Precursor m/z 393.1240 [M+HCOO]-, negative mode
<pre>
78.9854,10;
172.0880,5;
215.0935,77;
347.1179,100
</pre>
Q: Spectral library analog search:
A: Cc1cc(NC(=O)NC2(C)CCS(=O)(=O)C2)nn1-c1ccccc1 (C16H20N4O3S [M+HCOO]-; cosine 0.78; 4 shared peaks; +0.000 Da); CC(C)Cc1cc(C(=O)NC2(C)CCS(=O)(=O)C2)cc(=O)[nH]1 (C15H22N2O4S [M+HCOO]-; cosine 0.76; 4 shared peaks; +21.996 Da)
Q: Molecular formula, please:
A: C16H20N4O3S
Q: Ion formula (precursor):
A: C17H21N4O5S-
Q: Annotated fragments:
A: 347.1179 C16H19N4O3S-; 215.0935 C11H11N4O-; 172.0880 C10H10N3-; 78.9854 CH3O2S-
Q: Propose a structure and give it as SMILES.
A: Cc1nn(-c2ccccc2)cc1NC(=O)NC1(C)CCS(=O)(=O)C1
Q: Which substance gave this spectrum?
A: 1-(3-methyl-1,1-dioxo-1lambda6-thiolan-3-yl)-3-(3-methyl-1-phenyl-1H-pyrazol-4-yl)urea
Q: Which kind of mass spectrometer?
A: Bruker timsTOF Pro 2
Q: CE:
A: stepped 20/40/60 eV
Q: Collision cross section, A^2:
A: 283.9
